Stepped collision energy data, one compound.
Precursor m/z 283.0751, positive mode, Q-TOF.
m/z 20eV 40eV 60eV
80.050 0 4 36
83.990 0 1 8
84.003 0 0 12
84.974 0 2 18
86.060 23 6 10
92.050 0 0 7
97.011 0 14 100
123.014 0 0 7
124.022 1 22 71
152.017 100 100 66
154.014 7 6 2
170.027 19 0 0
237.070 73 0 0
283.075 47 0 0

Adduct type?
[M+H]+
Which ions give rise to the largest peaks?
237.070 C11H13N2O2S+; 152.017 C7H6NOS+; 124.022 C6H6NS+; 86.060 C4H8NO+; 80.050 C5H6N+
Suggest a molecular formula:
C12H14N2O4S
Structural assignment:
O=C(O)C1COCCN1C(=O)c1csc(C2CC2)n1
